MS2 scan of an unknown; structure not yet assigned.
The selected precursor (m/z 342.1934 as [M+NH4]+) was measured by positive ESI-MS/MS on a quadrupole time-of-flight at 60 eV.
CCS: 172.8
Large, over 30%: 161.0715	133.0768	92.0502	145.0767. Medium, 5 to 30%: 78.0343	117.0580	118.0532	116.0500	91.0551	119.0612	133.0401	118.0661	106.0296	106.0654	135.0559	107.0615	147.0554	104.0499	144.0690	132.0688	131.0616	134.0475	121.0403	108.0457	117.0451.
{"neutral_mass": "324.1586", "precursor_ion": "C18H24N5O2+", "fragments": "161.0715 C9H9N2O+; 145.0767 C9H9N2+; 133.0768 C8H9N2+; 92.0502 C6H6N+; 78.0343 C5H4N+", "formula": "C18H20N4O2", "rdbe": "11", "groups": "amide; nitrile; pyridine", "smiles": "CC(C)Oc1ccc(C(=O)N(CCC#N)Cc2ccccn2)cn1"}
